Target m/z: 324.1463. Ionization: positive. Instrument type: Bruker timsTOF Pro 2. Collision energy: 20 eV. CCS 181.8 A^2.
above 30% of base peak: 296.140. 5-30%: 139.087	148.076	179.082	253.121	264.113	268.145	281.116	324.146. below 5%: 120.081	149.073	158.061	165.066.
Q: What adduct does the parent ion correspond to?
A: [M+H]+
Q: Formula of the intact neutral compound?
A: C17H17N5O2
Q: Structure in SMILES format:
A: COc1ccc(C)nc1NC(=O)c1cn(-c2cccc(C)c2)nn1
